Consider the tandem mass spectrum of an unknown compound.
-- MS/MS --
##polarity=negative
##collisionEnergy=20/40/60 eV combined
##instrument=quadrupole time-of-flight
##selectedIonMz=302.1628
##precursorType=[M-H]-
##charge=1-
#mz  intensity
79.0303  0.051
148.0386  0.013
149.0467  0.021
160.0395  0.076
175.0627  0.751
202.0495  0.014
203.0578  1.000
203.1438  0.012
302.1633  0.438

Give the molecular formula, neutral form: C15H21N5O2
Best-matching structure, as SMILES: CCN(C(=O)CCc1nc2c(cnn2C)c(=O)[nH]1)C1CCC1
